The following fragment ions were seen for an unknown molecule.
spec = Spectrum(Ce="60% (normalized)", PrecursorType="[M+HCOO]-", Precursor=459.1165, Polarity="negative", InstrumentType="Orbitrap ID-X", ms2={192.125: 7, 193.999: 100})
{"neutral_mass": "414.1183", "precursor_ion": "C18H19ClF3N6O3-", "fragments": "193.999 C7H4ClF3N-, 192.125 C9H14N5-", "formula": "C17H18ClF3N6O", "rdbe": "10", "groups": "tertiary amine; urea; benzene ring; piperazine; pyrimidine; trifluoromethyl; aryl chloride", "smiles": "CN1CCN(c2ncc(NC(=O)Nc3ccc(Cl)c(C(F)(F)F)c3)cn2)CC1"}
